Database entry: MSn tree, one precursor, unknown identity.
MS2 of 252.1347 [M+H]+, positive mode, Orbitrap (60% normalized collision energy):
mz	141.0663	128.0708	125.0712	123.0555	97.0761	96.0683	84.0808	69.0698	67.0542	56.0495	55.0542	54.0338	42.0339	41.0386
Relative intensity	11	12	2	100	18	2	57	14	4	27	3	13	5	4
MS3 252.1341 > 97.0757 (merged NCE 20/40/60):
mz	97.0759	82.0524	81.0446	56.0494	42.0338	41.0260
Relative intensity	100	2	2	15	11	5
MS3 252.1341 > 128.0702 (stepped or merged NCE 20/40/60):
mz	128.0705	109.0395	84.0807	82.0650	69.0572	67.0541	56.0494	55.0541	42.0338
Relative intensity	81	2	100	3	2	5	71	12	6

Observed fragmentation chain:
C12H18N3O3+ -(C7H9NO3)-> C5H9N2+
C12H18N3O3+ -(C6H8N2O)-> C6H10NO2+
1. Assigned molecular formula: C12H17N3O3
2. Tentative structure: Cc1cc(C(=O)N2CCCCC2C(=O)O)n(C)n1
